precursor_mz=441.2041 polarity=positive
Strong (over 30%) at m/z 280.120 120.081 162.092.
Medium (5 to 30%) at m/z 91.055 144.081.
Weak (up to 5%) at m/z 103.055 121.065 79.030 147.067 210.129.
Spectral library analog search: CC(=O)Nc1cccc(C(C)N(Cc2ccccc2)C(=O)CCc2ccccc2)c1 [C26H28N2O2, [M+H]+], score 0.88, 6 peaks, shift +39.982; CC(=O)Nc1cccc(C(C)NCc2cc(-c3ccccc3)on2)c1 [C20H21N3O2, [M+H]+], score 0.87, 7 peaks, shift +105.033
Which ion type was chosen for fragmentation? [M+H]+
Calculate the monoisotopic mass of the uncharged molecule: 440.1961
Which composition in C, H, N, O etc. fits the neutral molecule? C25H24N6O2
Class-specific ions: 91.055 = benzyl/tropylium
Structure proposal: CC(=O)Nc1cccc(C(C)N(Cc2ccccc2)C(=O)c2ccc(-n3ccnc3)nn2)c1
Instrument: Bruker timsTOF Pro 2
CE: 40 eV
Collision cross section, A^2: 206.1
